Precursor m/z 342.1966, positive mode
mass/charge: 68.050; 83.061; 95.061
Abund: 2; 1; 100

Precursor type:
[M+H]+
What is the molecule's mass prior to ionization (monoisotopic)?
341.1885
Which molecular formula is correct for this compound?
C15H27N5O2S
What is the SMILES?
CN(C1CCCC1)S(=O)(=O)N1CCN(Cc2ccnn2C)CC1
Identify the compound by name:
N-cyclopentyl-N-methyl-4-[(1-methyl-1H-pyrazol-5-yl)methyl]piperazine-1-sulfonamide
Instrument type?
Bruker timsTOF Pro 2
Which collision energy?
60 eV
CCS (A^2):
180.4
